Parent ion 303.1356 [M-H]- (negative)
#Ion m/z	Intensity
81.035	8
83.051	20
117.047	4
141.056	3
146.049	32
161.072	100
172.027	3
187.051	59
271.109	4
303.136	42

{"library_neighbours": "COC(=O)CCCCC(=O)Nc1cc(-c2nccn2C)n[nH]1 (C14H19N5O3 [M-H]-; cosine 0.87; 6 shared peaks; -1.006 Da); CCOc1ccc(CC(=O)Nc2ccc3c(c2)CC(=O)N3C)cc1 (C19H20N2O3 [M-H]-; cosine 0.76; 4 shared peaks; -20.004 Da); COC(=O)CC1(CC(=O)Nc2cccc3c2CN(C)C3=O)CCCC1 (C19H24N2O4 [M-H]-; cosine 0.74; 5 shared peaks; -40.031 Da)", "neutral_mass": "304.1423", "formula": "C16H20N2O4", "fragments": "271.109 C15H15N2O3-, 187.051 C10H7N2O2-, 172.027 C9H4N2O2-, 161.072 C9H9N2O-, 146.049 C8H6N2O-, 117.047 C7H5N2-, 83.051 C5H7O-, 81.035 C5H5O-", "rdbe": "8", "smiles": "COC(=O)CCCCC(=O)Nc1cccc2c1CN(C)C2=O", "instrument": "Bruker timsTOF Pro 2", "collision_energy": "stepped 20/40/60 eV", "ccs": "177.8"}
